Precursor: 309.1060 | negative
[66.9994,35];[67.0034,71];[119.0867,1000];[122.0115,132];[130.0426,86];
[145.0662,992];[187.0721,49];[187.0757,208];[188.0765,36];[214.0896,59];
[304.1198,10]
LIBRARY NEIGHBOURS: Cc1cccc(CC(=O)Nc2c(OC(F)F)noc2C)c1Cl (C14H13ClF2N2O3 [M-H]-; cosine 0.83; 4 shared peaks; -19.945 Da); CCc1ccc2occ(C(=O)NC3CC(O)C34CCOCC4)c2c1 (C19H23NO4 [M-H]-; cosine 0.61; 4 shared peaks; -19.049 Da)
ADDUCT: [M-H]-
CANDIDATE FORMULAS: C15H16F2N2O3 (+1.2 ppm), C9H18N4O8 (+2.6 ppm), C13H16ClFN6 (+7.7 ppm); 45 CHNOPSFCl formulas within 10 ppm
FORMULA: C15H16F2N2O3
NAME: N-[3-(difluoromethoxy)-5-methyl-1,2-oxazol-4-yl]-2-(2,5-dimethylphenyl)acetamide
SMILES: c1(OC(F)F)noc(C)c1NC(=O)Cc1cc(C)ccc1C
INSTRUMENT: Bruker timsTOF Pro 2
COLLISION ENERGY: 40 eV
CCS: 167.3
